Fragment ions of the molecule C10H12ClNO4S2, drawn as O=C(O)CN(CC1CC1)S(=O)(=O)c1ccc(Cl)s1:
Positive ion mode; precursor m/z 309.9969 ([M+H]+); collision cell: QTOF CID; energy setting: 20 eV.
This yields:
high (30-100%) at m/z 209.946 [C5H5ClNO2S2+] 180.919 [C4H2ClO2S2+].
mid (5-30%) at m/z 160.000 129.079 [C6H11NO2+].
low (0-5%) at m/z 309.994 132.953 84.081 [C5H10N+].
CCS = 162.0
